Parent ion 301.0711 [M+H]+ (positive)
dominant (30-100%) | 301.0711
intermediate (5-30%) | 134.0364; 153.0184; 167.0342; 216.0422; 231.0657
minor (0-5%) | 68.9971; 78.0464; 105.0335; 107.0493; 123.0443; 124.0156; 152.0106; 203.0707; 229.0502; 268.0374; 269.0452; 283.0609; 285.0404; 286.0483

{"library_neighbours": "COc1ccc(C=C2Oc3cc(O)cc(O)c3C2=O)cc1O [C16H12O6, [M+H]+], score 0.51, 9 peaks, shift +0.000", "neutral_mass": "300.0634", "formula": "C16H12O6", "diagnostic_ions": "153.0184 = flavonoid A-ring RDA ion (1,3A+)", "class": "Isoflavonoids / Isoflav-2-enes", "smiles": "COc1cc(O)cc2occ(-c3ccc(O)cc3O)c(=O)c12", "name": "Barpisoflavone A", "instrument": "Orbitrap ID-X, MSn scans merged into one pseudo-MS2", "collision_energy": "merged NCE 20/40/45/60"}
